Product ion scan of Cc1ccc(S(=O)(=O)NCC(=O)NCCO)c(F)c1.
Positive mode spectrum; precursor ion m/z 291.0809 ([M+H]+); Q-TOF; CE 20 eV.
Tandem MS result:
m_z = 72.0451, rel = 0.218, id = C3H6NO+; m_z = 99.0559, rel = 0.241, id = C4H7N2O+; m_z = 101.0715, rel = 0.468, id = C4H9N2O+; m_z = 157.0123, rel = 0.229, id = C7H6FOS+
m_z = 173.0072, rel = 0.992, id = C7H6FO2S+; m_z = 202.0337, rel = 1.000, id = C8H9FNO2S+; m_z = 273.0709, rel = 0.736, id = C11H14FN2O3S+; m_z = 291.0817, rel = 0.404, id = C11H16FN2O4S+
